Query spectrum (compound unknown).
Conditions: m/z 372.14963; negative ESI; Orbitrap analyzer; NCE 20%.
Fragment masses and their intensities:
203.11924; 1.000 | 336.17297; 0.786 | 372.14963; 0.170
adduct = [M+Cl]-
formula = C20H23N3O2
smiles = CCC(=O)N1CCCc2ccc(NC(=O)Nc3cccc(C)c3)cc21
